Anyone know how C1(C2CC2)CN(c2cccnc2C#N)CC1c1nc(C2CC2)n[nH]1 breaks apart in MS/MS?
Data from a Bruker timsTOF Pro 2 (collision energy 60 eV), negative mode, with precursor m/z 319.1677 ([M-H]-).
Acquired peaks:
[188.1194 : 14 C11H14N3-; 186.1042 : 20 C11H12N3-; 172.0880 : 27 C10H10N3-; 171.0808 : 26 C10H9N3-; 168.0564 : 5 C10H6N3-; 161.0946 : 3 C9H11N3-; 147.0803 : 15 C8H9N3-; 146.0724 : 13 C8H8N3-; 143.0738 : 3 C10H9N-; 142.0413 : 5 C8H4N3-; 134.0727 : 16 C7H8N3-; 132.0570 : 9 C7H6N3-; 122.0720 : 20 C6H8N3-; 121.0646 : 100 C6H7N3-; 118.0409 : 54 C6H4N3-; 116.0251 : 4 C6H2N3-; 105.0466 : 7 C6H5N2-; 104.0504 : 11 C7H6N-; 103.0301 : 13 C6H3N2-; 90.0343 : 11 C6H4N-]
